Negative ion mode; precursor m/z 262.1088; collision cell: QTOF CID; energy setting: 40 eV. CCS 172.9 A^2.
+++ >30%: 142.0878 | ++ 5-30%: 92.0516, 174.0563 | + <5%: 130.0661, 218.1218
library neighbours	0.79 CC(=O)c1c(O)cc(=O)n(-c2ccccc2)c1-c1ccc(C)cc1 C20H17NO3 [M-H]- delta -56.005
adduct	[M-H]-
neutral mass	263.1158
formula	C14H17NO4
precursor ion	C14H16NO4-
smiles	COCC1(C(=O)Nc2cccc(C(=O)O)c2)CCC1
